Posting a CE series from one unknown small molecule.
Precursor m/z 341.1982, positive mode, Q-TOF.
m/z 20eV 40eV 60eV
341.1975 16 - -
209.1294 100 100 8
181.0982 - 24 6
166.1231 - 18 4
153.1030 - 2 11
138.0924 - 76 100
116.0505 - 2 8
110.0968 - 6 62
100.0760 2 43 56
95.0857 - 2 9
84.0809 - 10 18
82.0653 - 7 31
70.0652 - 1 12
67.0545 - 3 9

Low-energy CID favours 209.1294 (C11H17N2O2+), whereas high-energy CID favours 138.0924 (C8H12NO+).
adduct	[M+H]+
fragments	209.1294 C11H17N2O2+, 181.0982 C9H13N2O2+, 166.1231 C10H16NO+, 153.1030 C8H13N2O+, 138.0924 C8H12NO+, 110.0968 C7H12N+, 100.0760 C5H10NO+, 84.0809 C5H10N+
formula	C19H24N4O2
smiles	N#Cc1cccc(CNC(=O)N2CCC(N3CCCCC3=O)CC2)c1
